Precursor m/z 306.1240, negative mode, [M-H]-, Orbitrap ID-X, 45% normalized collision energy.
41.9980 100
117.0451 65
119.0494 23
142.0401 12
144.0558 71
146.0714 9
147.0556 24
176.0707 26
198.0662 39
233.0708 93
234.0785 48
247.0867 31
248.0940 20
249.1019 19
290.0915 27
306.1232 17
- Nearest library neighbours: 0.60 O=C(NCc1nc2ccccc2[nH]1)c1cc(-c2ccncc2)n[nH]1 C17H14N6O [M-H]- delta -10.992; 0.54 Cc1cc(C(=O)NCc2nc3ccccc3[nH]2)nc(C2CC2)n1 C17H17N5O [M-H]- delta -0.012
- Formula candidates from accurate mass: C11H14FN9O (+2.4 ppm), C18H17N3O2 (-2.6 ppm), C11H22F4NO2P (-3.8 ppm); 15 CHNOPSFCl formulas within 5 ppm
- Neutral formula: C18H17N3O2
- Major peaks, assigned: 233.0708 C15H9N2O-; 144.0558 C8H6N3-; 41.9980 CNO-
- Structurally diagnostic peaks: 41.9980 = cyanate
- Can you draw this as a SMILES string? COc1ccc(C2Nc3ccccc3NC3=C2C(=O)NC3)cc1
